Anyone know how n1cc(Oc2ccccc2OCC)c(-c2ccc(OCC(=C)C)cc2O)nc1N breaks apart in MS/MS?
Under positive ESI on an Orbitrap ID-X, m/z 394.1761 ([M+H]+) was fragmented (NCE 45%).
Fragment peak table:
Intense, above 30% of base peak: m/z 109.0285 [C6H5O2+]	202.0614 [C10H8N3O2+]	242.0927 [C13H12N3O2+]	270.1239
Moderate, 5-30%: m/z 81.0335 [C5H5O+]	139.0742	202.0974 [C11H12N3O+]	214.0977 [C12H12N3O+]	224.0822 [C13H10N3O+]	230.0928 [C12H12N3O2+]	241.0848	252.0767 [C14H10N3O2+]	254.0924 [C14H12N3O2+]	256.1082 [C14H14N3O2+]	269.1160	294.0878 [C16H12N3O3+]	350.1137 [C19H16N3O4+]
Faint, below 5%: m/z 201.0536	216.0771 [C11H10N3O2+]	272.1032 [C14H14N3O3+]
